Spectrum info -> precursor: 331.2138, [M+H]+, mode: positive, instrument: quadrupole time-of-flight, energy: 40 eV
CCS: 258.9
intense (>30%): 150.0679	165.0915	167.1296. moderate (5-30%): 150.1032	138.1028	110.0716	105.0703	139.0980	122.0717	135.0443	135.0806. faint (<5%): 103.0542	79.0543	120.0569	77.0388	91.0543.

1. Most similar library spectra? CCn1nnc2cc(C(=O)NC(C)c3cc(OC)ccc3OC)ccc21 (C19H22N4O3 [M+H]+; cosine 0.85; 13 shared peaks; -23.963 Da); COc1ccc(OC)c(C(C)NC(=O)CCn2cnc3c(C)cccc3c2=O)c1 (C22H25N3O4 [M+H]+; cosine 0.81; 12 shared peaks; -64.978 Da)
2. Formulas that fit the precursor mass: C15H27FN4O3 (-0.6 ppm), C18H26N4O2 (+2.9 ppm), C13H26F4N4O (+6.8 ppm), C17H30O6 (+6.9 ppm), C23H26N2 (-9.3 ppm); 19 CHNOPSFCl formulas within 10 ppm
3. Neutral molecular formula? C18H26N4O2
4. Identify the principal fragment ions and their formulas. 167.1296 C8H15N4+; 165.0915 C10H13O2+; 150.1032 C8H12N3+
5. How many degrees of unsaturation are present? 8
6. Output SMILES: COc1ccc(OC)c(C(C)NCc2nnc(C3CCC3)n2C)c1
